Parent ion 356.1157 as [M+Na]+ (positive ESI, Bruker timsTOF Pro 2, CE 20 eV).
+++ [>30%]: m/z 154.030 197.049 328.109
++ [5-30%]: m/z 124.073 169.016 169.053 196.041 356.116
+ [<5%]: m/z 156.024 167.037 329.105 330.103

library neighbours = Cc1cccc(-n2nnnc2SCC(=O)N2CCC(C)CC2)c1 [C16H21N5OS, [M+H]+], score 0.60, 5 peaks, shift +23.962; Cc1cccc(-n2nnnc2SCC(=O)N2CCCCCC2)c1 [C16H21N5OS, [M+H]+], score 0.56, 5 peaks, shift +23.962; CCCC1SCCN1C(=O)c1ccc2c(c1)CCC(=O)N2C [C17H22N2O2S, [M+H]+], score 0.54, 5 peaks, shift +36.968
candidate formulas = C16H25Cl2NO2 (+0.7 ppm), C9H18F3N5O5 (+1.4 ppm), C15H19N5O2S (+1.6 ppm), C11H19N5O7 (-5.9 ppm), C18H21FNO2P (-8.7 ppm); 56 CHNOPSFCl formulas within 10 ppm
formula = C15H19N5O2S
name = 2-{[1-(2-methylphenyl)-1H-1,2,3,4-tetrazol-5-yl]sulfanyl}-N-[(oxolan-2-yl)methyl]acetamide
smiles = C1CCOC1CNC(=O)CSc1nnnn1-c1ccccc1C
